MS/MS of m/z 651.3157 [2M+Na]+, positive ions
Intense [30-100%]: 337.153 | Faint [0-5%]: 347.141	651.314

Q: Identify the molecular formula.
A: C18H22N2O3
Q: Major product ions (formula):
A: 337.153 C18H22N2NaO3+
Q: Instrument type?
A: Bruker timsTOF Pro 2
Q: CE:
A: 20/40/60 eV combined
Q: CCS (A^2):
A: 246.3
